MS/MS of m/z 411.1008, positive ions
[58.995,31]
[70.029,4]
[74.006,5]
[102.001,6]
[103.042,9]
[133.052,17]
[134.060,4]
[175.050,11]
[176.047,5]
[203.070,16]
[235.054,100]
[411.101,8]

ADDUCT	[M+H]+
CANDIDATE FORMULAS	C21H18N2O5S (-0.3 ppm), C16H16ClF5N4O (+0.6 ppm), C27H16F2S (-1.4 ppm), C14H18N8O3S2 (-2.0 ppm), C10H20F2N4O9S (+3.9 ppm); 124 CHNOPSFCl formulas within 5 ppm
FORMULA	C21H18N2O5S
RDBE	14
GROUPS	methoxy, thioether, benzene ring
SMILES	COc1cccc(-c2nnc(SCCOc3ccc4c(C)cc(=O)oc4c3)o2)c1
INSTRUMENT	Orbitrap ID-X, MSn scans merged into one pseudo-MS2
COLLISION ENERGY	NCE 20/30/40/60 merged
